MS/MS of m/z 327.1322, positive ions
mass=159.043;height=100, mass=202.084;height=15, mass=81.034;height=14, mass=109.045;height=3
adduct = [M+H]+
formula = C16H17F3N2O2
fragments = 202.084 C10H11F3N+, 159.043 C8H6F3+, 81.034 C5H5O+
groups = amide, tertiary amine, benzene ring, furan, trifluoromethyl
smiles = CN(CC(=O)NCc1ccco1)Cc1ccc(C(F)(F)F)cc1
instrument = Bruker timsTOF Pro 2
collision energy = 40 eV
ccs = 175.7
